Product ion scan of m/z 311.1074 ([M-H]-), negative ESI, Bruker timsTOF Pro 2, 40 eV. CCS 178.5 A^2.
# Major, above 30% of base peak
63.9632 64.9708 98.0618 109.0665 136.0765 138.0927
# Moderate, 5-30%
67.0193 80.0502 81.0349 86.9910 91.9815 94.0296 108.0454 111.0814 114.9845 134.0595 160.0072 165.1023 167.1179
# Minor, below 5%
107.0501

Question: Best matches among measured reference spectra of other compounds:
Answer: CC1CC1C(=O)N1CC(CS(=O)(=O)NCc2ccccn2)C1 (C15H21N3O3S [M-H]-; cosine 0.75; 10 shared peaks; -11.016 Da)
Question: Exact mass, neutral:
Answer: 312.1144
Question: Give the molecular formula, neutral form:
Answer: C14H20N2O4S
Question: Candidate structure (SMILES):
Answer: S(=O)(=O)(CC1CN(C(=O)C2CC2C)C1)NCc1ccco1
Question: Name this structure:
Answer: N-[(furan-2-yl)methyl]-1-[1-(2-methylcyclopropanecarbonyl)azetidin-3-yl]methanesulfonamide
